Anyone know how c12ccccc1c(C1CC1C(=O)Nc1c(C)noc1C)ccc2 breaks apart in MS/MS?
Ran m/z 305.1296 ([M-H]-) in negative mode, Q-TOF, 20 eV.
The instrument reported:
S (above 30% of base peak): 138.0433 [C6H6N2O2-]	305.1302 [C19H17N2O2-]	264.1038	222.0929	220.0765
M (5-30%): 261.1408 [C18H17N2-]	139.0516 [C6H7N2O2-]	110.0488 [C5H6N2O-]	221.0971	111.0564 [C5H7N2O-]	209.0971	249.0790	167.0861 [C13H11-]	193.0650 [C14H9O-]	141.0713 [C11H9-]	123.0206 [C5H3N2O2-]
W (below 5%): 167.0494	123.0331 [C6H5NO2-]
Collision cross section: 178.1
